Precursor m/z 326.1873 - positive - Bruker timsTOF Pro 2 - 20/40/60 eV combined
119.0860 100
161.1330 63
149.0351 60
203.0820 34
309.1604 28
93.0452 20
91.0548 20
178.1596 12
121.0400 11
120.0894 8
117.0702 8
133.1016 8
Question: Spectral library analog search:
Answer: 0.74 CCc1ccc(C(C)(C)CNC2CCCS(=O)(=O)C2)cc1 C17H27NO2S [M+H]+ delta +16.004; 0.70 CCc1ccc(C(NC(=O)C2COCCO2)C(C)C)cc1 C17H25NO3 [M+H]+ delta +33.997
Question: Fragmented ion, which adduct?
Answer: [M+H]+
Question: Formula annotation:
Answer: C19H23N3O2
Question: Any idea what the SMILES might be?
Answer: CCc1ccc(C(C)(C)CNC(=O)c2cccnc2C(N)=O)cc1
